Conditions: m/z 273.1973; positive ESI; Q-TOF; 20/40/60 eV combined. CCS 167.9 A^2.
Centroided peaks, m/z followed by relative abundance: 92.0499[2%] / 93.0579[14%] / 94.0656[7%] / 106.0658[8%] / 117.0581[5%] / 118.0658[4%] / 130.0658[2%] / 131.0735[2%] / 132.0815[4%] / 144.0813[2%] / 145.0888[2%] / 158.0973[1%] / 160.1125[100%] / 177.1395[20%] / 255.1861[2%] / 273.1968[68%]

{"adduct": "[M+H]+", "formula": "C17H24N2O", "groups": "amide, pyridine", "smiles": "O=C(NC(c1ccccn1)C1CCCC1)C1CCCC1"}
